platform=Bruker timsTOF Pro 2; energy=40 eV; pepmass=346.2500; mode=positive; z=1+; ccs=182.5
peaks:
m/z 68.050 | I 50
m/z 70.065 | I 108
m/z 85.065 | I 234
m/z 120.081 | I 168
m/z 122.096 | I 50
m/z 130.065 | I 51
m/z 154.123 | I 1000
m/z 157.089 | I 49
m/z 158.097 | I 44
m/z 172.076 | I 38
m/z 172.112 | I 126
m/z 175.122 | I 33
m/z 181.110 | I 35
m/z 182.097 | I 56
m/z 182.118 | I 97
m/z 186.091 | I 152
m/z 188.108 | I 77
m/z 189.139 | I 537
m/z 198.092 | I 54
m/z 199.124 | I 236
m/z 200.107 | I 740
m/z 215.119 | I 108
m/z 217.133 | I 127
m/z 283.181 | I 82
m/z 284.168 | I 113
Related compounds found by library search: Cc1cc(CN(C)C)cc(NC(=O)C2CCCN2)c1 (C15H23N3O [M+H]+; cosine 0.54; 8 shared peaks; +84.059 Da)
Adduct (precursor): [M+H]+
State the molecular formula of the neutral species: C20H31N3O2
Major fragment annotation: 217.133 C13H17N2O+, 200.107 C13H14NO+, 199.124 C13H15N2+, 189.139 C12H17N2+, 186.091 C12H12NO+, 154.123 C9H16NO+, 120.081 C8H10N+, 85.065 C5H9O+
Substructure-indicative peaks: 70.065 = pyrrolinium (proline/pyrrolidine immonium)
2D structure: Cc1cc(CN(C)C)cc(NC(=O)C2CCCN2C(=O)C(C)(C)C)c1
